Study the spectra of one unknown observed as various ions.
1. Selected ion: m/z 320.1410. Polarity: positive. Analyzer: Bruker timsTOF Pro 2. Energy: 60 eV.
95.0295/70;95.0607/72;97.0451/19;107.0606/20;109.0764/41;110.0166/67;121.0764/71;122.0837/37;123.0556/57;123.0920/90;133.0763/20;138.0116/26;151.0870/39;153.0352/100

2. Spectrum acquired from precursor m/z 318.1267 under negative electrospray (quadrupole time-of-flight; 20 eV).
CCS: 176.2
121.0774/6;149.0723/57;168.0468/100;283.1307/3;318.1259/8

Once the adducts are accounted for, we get 319.1337 from 320.1410 as [M+H]+, 319.1340 from 318.1267 as [M-H]-.
FORMULA	C16H18FN3O3
FRAGMENTS	from the [M-H]- precursor, 168.0468 C8H7FNO2-; 149.0723 C8H9N2O-; 121.0774 C7H9N2-
NAME	5-fluoro-2-methoxy-N-[3-(4-methyl-1H-imidazol-2-yl)oxolan-3-yl]benzamide
SMILES	COc1ccc(F)cc1C(=O)NC1(c2nc(C)c[nH]2)CCOC1
